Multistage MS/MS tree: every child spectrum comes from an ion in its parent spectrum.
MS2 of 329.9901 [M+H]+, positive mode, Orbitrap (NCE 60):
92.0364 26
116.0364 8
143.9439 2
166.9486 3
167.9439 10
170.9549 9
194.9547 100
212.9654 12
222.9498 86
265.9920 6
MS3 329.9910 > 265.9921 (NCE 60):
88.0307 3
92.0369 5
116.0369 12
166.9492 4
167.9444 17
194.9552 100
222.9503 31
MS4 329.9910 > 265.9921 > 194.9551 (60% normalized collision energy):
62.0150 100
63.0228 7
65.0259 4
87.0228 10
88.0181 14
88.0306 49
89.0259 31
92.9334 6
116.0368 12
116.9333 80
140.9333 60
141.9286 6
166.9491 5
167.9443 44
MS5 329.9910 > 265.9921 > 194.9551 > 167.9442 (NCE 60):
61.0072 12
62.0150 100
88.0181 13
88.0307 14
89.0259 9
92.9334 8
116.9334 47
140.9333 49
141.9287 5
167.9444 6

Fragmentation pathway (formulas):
C11H13BrN3O2S+ -(CH4OS)-> C10H9BrN3O+ -(C3H5NO)-> C7H4BrN2+ -(CHN)-> C6H3BrN+
FORMULA	C11H12BrN3O2S
SMILES	C[S+]([O-])CCNC(=O)c1ccc2c(Br)cnn2c1
